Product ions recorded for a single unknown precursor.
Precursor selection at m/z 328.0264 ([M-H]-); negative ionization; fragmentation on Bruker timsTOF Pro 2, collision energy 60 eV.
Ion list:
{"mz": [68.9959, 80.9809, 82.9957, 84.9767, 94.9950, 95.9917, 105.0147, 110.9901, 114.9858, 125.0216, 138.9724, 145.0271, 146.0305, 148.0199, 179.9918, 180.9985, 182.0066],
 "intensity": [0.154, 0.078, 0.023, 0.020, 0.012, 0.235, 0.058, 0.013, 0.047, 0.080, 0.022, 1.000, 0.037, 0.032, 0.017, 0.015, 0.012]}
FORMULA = C14H10F3NO3S
SMILES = s1cc(C(=O)OC)cc1NC(=O)c1ccccc1C(F)(F)F
